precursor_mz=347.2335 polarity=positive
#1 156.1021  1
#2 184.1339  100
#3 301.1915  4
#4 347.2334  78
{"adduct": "[M+H]+", "neutral_mass": "346.2256", "formula": "C20H30N2O3", "neutral_losses": "C2H6O (ethanol) to 301.1915", "smiles": "CCOC(=O)C1CCN(C(C)C(=O)Nc2ccc(C(C)C)cc2)CC1", "instrument": "Bruker timsTOF Pro 2", "collision_energy": "20 eV", "ccs": "198.6"}
